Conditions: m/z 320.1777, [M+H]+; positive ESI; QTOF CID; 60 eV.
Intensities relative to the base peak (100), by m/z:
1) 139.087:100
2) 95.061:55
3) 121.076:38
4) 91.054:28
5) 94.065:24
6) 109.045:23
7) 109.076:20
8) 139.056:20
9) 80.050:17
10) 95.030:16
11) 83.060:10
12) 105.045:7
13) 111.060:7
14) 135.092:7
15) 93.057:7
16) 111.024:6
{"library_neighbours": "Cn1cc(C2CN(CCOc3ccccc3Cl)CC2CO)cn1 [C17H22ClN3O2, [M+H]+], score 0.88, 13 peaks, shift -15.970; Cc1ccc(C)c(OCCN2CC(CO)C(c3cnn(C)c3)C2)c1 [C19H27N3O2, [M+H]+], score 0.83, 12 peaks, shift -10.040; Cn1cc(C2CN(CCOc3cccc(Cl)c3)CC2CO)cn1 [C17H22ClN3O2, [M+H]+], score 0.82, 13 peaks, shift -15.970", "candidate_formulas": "C8H24F2N7O2P (+2.2 ppm), C17H22FN3O2 (+2.6 ppm), C14H23F6N (-9.5 ppm); 22 CHNOPSFCl formulas within 10 ppm", "formula": "C17H22FN3O2", "fragments": "139.087 C7H11N2O+; 121.076 C7H9N2+; 95.061 C5H7N2+", "diagnostic_ions": "109.045 = fluorobenzyl", "name": "[(3S,4R)-1-[2-(2-fluorophenoxy)ethyl]-4-(1-methyl-1H-pyrazol-4-yl)pyrrolidin-3-yl]methanol", "smiles": "Fc1ccccc1OCCN1CC(CO)C(c2cnn(C)c2)C1"}
